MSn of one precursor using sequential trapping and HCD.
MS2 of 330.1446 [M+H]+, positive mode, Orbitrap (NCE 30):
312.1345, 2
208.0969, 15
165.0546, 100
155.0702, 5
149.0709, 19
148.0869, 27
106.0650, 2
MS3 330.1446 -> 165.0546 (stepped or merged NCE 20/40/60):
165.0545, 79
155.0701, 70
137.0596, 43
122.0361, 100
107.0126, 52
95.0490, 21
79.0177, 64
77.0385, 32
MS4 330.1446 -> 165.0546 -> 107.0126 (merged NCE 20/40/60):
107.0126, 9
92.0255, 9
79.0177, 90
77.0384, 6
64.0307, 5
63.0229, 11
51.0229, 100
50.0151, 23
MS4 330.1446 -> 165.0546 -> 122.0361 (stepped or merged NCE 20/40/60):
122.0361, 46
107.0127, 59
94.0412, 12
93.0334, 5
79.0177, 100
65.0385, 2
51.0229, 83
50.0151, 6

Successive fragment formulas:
C17H20N3O4+ -(C8H11N3O)-> C9H9O3+ -(C3H6O)-> C6H3O2+
C17H20N3O4+ -(C8H11N3O)-> C9H9O3+ -(C2H3O)-> C7H6O2+
What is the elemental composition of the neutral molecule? C17H19N3O4
Structural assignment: COc1cc(OC)cc(C(=O)NCCNC(=O)c2ccccn2)c1
